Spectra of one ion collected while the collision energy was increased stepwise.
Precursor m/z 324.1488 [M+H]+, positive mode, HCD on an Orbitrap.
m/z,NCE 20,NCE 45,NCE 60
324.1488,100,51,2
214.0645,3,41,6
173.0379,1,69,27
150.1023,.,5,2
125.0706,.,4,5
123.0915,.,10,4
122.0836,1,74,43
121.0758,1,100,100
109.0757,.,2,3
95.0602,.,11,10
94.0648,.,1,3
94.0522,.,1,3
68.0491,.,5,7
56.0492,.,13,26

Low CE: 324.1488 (C14H22N5O2S+) most intense. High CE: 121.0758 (C7H9N2+) most intense.
1. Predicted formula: C14H21N5O2S
2. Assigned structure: Cc1cnn(CC2CN(S(=O)(=O)c3c(C)nn(C)c3C)C2)c1
3. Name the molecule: 1,3,5-trimethyl-4-({3-[(4-methyl-1H-pyrazol-1-yl)methyl]azetidin-1-yl}sulfonyl)-1H-pyrazole
